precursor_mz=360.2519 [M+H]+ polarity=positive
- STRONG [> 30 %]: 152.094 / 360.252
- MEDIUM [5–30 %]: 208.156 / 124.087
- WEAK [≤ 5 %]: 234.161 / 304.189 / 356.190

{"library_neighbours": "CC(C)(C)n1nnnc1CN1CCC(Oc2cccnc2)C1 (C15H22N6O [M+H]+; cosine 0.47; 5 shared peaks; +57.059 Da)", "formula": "C18H29N7O", "smiles": "CN(C)Cc1cc(OC2CCN(Cc3nnnn3C(C)(C)C)C2)ccn1", "instrument": "Bruker timsTOF Pro 2", "collision_energy": "20 eV", "ccs": "184.5"}
